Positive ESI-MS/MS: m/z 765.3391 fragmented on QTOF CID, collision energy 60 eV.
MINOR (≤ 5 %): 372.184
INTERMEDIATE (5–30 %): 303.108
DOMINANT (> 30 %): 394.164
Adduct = [2M+Na]+
Neutral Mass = 371.1746
Formula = C22H21N5O
